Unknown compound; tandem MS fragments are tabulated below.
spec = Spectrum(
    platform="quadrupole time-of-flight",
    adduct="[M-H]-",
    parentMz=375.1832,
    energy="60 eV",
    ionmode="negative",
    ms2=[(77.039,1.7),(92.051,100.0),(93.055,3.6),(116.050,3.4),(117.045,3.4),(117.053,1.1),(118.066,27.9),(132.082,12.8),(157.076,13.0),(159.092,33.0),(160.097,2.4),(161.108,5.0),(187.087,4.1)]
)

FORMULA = C22H24N4O2
SMILES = Cc1nc(-c2ccc(NC(=O)N3CCC(Nc4ccccc4)C3)cc2)oc1C
